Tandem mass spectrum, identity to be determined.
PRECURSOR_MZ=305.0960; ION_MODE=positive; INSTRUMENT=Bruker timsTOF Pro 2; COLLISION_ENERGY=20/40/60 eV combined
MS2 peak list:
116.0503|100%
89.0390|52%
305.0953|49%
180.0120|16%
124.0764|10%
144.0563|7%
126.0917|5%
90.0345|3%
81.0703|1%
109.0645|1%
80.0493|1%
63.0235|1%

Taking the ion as [M+H-H2O]+, the neutral mass is 305.0960 + 17.0033 = 322.0993 Da.
Formula: C15H18N2O4S, +1.7 ppm, RDBE 8 (one of 68 candidates at 10 ppm).
The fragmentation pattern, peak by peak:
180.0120 C8H6NO2S+, loss of C7H11NO
126.0917 C7H12NO+, loss of C8H5NO2S
124.0764 C7H10NO+, loss of C8H7NO2S
116.0503 C8H6N+, loss of C7H11NO3S
89.0390 C7H5+, loss of C8H12N2O3S
Substructures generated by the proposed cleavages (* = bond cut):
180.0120 *S(=O)(=O)c1cc(C#N)ccc1C
126.0917 *C(=O)CCC1CCCN1*
124.0764 *C(=O)CCC1CCCN1*
116.0503 *c1cc(C#N)ccc1C
We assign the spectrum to 3-[1-(5-cyano-2-methylbenzenesulfonyl)pyrrolidin-2-yl]propanoic acid, formula C15H18N2O4S, SMILES C1CCC(CCC(=O)O)N1S(=O)(=O)c1cc(C#N)ccc1C.
